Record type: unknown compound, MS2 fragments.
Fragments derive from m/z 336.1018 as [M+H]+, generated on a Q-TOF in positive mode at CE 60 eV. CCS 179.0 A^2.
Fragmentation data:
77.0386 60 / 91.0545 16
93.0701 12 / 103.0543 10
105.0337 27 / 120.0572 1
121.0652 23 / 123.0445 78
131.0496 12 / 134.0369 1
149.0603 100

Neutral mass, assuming [M+H]+: 336.1018 - 1.0073 = 335.0945 Da.
Of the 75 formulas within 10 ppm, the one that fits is C15H17N3O4S (+1.6 ppm, RDBE 9).
Can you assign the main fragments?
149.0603 C9H9O2+, loss of C6H9N3O2S
131.0496 C9H7O+, loss of C6H11N3O3S
123.0445 C7H7O2+, loss of C8H11N3O2S
121.0652 C8H9O+, loss of C7H9N3O3S
105.0337 C7H5O+, loss of C8H13N3O3S
103.0543 C8H7+, loss of C7H11N3O4S
93.0701 C7H9+, loss of C8H9N3O4S
91.0545 C7H7+, loss of C8H11N3O4S; benzyl/tropylium
77.0386 C6H5+, loss of C9H13N3O4S; phenyl
Portions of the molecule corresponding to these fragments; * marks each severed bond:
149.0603 *Cc1ccc2c(c1)OCCO2
Structure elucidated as C(Nc1nnc(CCC(=O)OC)s1)c1ccc2c(c1)OCCO2; its formula is C15H17N3O4S.
